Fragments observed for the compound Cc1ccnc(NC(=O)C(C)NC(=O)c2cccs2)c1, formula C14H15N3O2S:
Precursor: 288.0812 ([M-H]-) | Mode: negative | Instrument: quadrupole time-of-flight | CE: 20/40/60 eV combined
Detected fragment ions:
82.9961 / 297 C4H3S-
94.9953 / 23 C5H3S-
107.0613 / 1000 C6H7N2-
180.0124 / 527 C8H6NO2S-
204.0779 / 458 C10H10N3O2-
288.0817 / 215 C14H14N3O2S-
Collision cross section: 172.4
